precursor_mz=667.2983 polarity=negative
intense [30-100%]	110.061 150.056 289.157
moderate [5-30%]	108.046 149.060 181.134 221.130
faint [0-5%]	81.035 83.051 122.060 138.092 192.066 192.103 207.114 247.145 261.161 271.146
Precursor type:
[2M-H]-
What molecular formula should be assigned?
C17H22N2O5
Top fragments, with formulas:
289.157 C16H21N2O3-, 221.130 C12H17N2O2-, 150.056 C8H8NO2-, 110.061 C6H8NO-, 108.046 C6H6NO-
How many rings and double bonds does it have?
8
Molecule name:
2-[3-(4-cyclopropanecarbonyl-2,2-dimethylpiperazine-1-carbonyl)furan-2-yl]acetic acid
Identify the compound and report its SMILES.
C(=O)(O)Cc1occc1C(=O)N1CCN(C(=O)C2CC2)CC1(C)C
Instrument:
Bruker timsTOF Pro 2
Energy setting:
60 eV
CCS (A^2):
246.7
